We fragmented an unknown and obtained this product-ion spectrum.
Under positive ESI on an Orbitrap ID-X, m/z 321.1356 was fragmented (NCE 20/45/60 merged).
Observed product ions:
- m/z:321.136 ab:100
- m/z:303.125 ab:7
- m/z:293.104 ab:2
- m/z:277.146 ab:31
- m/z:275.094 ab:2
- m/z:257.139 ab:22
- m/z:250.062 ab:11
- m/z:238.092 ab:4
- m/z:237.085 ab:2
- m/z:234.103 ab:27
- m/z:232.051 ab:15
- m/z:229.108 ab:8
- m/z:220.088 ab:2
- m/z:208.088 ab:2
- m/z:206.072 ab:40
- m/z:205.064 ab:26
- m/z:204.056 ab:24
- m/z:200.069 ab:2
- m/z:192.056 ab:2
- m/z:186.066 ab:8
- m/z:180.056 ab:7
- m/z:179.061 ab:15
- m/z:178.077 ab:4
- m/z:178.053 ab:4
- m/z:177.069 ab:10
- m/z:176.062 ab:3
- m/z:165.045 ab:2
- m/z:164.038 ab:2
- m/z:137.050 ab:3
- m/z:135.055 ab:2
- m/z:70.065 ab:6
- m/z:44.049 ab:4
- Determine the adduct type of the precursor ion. [M+H]+
- State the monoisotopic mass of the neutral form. 320.1285
- Which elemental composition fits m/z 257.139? C14H17N4O+
- Proposed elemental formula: C15H17FN4O3
- Which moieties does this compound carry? carboxylic acid; secondary amine; pyridine; piperazine; aryl fluoride
- Connectivity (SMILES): c1(N2CCNCC2)nc2c(cc1F)c(=O)c(C(=O)O)cn2CC
- Compound: enoxacin
